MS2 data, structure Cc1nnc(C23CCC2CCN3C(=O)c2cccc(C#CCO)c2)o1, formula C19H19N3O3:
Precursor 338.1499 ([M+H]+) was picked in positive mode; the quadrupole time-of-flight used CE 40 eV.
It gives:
strong (>30%): 159.0447
medium (5-30%): 77.0387 103.0547 131.0497
weak (<5%): 102.0466
CCS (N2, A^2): 190.0
